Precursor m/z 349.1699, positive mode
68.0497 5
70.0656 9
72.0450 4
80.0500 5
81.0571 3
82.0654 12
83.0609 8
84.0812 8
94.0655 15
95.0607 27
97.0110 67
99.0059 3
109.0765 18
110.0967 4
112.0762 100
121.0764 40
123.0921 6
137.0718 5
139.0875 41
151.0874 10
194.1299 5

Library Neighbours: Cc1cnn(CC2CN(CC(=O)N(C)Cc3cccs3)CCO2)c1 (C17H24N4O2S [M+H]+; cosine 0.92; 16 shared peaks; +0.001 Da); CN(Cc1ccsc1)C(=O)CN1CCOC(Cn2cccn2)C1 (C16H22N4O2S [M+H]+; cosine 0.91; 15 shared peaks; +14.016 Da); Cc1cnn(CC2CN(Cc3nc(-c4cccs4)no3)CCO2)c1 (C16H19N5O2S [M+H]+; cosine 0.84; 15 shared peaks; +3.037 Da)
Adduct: [M+H]+
Candidate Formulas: C17H24N4O2S (+1.8 ppm), C11H27Cl2FN6O (+5.4 ppm), C17H21FN4O3 (+8.2 ppm), C13H26F2O8 (+8.8 ppm); 58 CHNOPSFCl formulas within 10 ppm
Formula: C17H24N4O2S
Precursor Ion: C17H25N4O2S+
Fragments: 139.0875 C7H11N2O+, 121.0764 C7H9N2+, 112.0762 C6H10NO+, 97.0110 C5H5S+, 95.0607 C5H7N2+
Groups: amide; tertiary amine; morpholine; thiophene; pyrazole
Smiles: Cc1cnn(CC2CN(CC(=O)N(C)Cc3ccsc3)CCO2)c1
Instrument: Bruker timsTOF Pro 2
Collision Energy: 60 eV
Ccs: 182.2
